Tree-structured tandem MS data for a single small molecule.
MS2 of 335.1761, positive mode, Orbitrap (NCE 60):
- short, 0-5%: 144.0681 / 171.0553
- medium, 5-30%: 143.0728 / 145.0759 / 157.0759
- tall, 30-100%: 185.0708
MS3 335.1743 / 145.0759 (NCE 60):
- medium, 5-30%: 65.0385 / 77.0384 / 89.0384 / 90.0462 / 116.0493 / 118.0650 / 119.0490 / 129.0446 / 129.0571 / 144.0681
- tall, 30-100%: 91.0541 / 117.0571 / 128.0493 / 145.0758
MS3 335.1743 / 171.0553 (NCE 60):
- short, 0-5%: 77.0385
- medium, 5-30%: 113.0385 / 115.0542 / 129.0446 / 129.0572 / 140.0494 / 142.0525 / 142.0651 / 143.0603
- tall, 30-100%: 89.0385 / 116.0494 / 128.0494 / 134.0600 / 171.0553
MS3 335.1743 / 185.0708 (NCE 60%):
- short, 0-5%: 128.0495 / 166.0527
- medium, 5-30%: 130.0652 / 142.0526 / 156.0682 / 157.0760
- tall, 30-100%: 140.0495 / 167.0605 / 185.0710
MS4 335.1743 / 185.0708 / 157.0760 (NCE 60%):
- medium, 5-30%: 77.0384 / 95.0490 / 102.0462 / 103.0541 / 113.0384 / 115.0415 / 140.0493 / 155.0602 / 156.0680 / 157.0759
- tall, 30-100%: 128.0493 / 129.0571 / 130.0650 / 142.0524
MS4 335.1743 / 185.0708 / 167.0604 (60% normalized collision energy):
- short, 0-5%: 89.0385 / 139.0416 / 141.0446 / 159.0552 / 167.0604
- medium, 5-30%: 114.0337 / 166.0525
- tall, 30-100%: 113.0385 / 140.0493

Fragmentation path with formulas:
C21H23N2O2+, minus C12H14O2 gives C9H9N2+
C21H23N2O2+, minus C11H16O gives C10H7N2O+
C21H23N2O2+, minus C10H14O gives C11H9N2O+, minus CO gives C10H9N2+
C21H23N2O2+, minus C10H14O gives C11H9N2O+, minus H2O gives C11H7N2+
adduct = [M+H]+
formula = C21H22N2O2
smiles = CC(C)(C)c1ccc(OCC(=O)Nc2cccc3ncccc23)cc1
